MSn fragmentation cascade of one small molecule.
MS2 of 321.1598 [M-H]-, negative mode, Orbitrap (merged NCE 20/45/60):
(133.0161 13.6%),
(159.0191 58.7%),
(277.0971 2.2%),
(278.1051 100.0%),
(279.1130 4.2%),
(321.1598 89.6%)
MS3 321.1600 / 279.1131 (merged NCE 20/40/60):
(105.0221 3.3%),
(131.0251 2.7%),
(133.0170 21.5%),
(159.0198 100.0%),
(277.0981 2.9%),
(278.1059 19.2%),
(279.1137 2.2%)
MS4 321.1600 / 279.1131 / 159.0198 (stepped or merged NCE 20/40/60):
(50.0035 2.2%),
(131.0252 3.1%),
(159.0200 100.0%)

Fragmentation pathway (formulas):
C20H21N2O2-, minus C3H6 gives C17H15N2O2-, minus C9H12 gives C8H3N2O2-
Formula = C20H22N2O2
Smiles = CC(C)c1ccc(-c2nc(=O)n(C(C)C)c3ccc(O)cc23)cc1
